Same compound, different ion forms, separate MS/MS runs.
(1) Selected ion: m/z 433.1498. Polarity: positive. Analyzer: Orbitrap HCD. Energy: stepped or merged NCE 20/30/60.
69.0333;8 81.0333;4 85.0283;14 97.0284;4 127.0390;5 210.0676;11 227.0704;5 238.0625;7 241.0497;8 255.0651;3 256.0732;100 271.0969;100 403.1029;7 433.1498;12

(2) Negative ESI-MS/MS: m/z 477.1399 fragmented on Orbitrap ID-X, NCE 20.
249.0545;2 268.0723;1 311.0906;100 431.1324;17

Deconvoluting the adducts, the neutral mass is 432.1425 from 433.1498 as [M+H]+; 432.1417 from 477.1399 as [M+HCOO]-.
Question: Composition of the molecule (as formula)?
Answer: C22H24O9
Question: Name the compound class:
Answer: Benzenoids > Anthracenes
Question: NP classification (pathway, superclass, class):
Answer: Polyketides > Polycyclic aromatic polyketides
Question: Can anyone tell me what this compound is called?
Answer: Homonataloin B
Question: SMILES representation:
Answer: COc1c(O)ccc2c1C(=O)c1c(O)cc(C)cc1C2C1OC(CO)C(O)C(O)C1O
